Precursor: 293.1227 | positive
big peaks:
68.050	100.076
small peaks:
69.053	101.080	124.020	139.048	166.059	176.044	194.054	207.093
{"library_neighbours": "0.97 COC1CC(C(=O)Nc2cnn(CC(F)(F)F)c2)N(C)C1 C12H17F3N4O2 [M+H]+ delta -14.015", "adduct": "[M+H]+", "neutral_mass": "292.1147", "formula": "C11H15F3N4O2", "fragments": "100.076 C5H10NO+, 68.050 C4H6N+", "smiles": "COC1CNC(C(=O)Nc2cnn(CC(F)(F)F)c2)C1", "instrument": "Bruker timsTOF Pro 2", "collision_energy": "40 eV", "ccs": "164.1"}
